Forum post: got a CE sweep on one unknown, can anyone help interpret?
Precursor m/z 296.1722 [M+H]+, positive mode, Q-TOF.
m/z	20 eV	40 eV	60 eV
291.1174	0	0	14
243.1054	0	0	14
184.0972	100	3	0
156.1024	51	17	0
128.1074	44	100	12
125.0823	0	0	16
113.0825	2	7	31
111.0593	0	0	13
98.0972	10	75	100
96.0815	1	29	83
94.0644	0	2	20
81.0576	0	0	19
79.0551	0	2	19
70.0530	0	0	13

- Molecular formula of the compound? C13H21N5O3
- Which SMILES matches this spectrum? COC1CCCCN(CC(=O)Nc2nc(C)n(C)n2)C1=O
